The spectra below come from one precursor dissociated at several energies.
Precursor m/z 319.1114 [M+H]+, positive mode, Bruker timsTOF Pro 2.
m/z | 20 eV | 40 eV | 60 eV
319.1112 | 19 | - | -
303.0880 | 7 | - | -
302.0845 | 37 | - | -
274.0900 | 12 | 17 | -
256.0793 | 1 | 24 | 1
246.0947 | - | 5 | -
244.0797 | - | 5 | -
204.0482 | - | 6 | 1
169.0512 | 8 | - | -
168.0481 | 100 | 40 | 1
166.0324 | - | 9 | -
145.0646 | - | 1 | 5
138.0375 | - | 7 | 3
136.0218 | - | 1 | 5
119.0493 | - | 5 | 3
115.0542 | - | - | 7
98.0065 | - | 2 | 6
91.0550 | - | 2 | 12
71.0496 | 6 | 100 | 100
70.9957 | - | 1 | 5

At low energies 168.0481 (C8H10NOS+) dominates the spectrum; 71.0496 (C4H7O+) does so at high energies.
Fragment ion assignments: 302.0845 C16H16NO3S+, 274.0900 C15H16NO2S+, 256.0793 C15H14NOS+, 168.0481 C8H10NOS+, 91.0550 C7H7+, 71.0496 C4H7O+
Write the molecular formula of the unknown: C16H18N2O3S
SMILES: NC(=O)Cc1ccccc1OCc1csc(C2CCCO2)n1
What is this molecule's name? 2-(2-{[2-(oxolan-2-yl)-1,3-thiazol-4-yl]methoxy}phenyl)acetamide
